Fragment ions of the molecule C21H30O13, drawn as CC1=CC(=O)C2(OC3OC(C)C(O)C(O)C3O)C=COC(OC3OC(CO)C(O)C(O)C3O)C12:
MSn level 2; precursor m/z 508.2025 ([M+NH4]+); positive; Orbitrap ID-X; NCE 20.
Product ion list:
picco 85.028 int. 9; picco 111.044 int. 6; picco 129.055 int. 17; picco 137.060 int. 7; picco 147.065 int. 10; picco 165.055 int. 100; picco 183.065 int. 21; picco 293.102 int. 8
